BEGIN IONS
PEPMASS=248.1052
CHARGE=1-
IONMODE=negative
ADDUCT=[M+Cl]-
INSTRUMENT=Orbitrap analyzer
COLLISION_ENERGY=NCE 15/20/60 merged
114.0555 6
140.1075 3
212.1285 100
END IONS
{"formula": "C11H19NO3", "groups": "carboxylic acid, amide", "smiles": "CC(C)C(C)C(=O)NC1(C(=O)O)CCC1"}
